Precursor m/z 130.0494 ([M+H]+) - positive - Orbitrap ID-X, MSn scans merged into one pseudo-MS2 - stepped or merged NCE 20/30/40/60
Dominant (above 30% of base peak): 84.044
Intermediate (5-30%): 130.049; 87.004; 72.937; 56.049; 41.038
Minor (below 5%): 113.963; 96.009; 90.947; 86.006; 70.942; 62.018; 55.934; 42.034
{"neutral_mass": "129.0426", "precursor_ion": "C5H8NO3+", "fragments": "84.044 C4H6NO+; 56.049 C3H6N+; 41.038 C3H5+", "neutral_losses": "CH2O2 (formic acid (or H2O + CO)) to 84.044", "formula": "C5H7NO3", "rdbe": "3", "class": "Amino acids, peptides, and analogues", "np_class": "Amino acids and Peptides; Small peptides", "groups": "carboxylic acid; lactam", "smiles": "O=C1CCC(C(=O)O)N1", "name": "L-Pyroglutamic acid"}
